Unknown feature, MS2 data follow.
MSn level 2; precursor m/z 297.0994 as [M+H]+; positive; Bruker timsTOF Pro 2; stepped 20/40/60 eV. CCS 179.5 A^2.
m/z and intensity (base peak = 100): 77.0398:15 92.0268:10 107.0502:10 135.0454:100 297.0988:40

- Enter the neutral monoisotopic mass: 296.0909
- What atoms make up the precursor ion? C15H13N4O3+
- Assign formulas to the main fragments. 135.0454 C8H7O2+, 107.0502 C7H7O+, 77.0398 C6H5+
- Suggest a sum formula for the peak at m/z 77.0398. C6H5+
- Which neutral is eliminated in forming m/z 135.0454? C7H6N4O
- Diagnostic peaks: 135.0454 = methylenedioxybenzyl or methoxybenzoyl, 77.0398 = phenyl
- Which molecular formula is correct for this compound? C15H12N4O3
- Degrees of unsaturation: 12
- Which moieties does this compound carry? ester, methoxy, benzene ring
- Structure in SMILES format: COc1ccc(C(=O)Oc2ccc(-n3cnnn3)cc2)cc1
- Identify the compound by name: 4-(1H-1,2,3,4-tetrazol-1-yl)phenyl 4-methoxybenzoate
